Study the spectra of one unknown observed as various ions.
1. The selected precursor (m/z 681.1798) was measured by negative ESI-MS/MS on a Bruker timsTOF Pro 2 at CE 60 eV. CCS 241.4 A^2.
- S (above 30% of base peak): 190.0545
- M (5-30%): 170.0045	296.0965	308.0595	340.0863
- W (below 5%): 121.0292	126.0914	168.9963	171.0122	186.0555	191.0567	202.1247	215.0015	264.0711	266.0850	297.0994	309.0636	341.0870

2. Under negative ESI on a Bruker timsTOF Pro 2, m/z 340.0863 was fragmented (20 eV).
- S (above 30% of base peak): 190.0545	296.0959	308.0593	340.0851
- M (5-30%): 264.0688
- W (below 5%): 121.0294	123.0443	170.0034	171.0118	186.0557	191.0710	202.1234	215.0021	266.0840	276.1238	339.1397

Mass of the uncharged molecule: 341.0935 from 681.1798 as [2M-H]-, 341.0936 from 340.0863 as [M-H]-.
Candidate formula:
C15H19NO6S
Peak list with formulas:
from the [M-H]- precursor, 308.0593 C14H14NO5S-, 296.0959 C14H18NO4S-, 264.0688 C13H14NO3S-, 190.0545 C7H12NO3S-, 170.0034 C7H6O3S-
Molecular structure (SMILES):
COc1ccc(C(=O)O)cc1S(=O)(=O)NC12CC1COC2(C)C
